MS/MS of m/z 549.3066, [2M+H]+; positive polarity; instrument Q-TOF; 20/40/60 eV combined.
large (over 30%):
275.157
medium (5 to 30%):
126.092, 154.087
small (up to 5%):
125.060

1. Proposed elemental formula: C13H20F2N2O2
2. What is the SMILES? O=C(N1CCCC(F)(F)C1)C12CNCC1CCOC2
